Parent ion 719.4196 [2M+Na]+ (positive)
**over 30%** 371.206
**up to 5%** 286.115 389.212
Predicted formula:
C18H28N4O3
Instrument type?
Bruker timsTOF Pro 2
Which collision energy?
stepped 20/40/60 eV
Collision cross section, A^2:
286.9
